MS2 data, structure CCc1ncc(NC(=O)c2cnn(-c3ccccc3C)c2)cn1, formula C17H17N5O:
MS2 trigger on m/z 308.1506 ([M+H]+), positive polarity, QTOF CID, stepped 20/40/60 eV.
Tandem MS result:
91.055   5, 103.055   3, 118.066   2, 124.088   9, 130.066   9, 150.067   7, 156.069   2, 157.077   4, 159.058   3, 185.072   61, 308.151   100
